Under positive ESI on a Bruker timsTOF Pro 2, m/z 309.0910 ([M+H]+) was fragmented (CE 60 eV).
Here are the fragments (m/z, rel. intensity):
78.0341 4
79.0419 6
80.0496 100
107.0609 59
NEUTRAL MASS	308.0831
PRECURSOR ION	C14H17N2O4S+
FORMULA	C14H16N2O4S
RDBE	8
GROUPS	methoxy, sulfonamide, benzene ring, pyridine
SMILES	c1cc(S(=O)(=O)NCc2ccncc2)cc(OC)c1OC
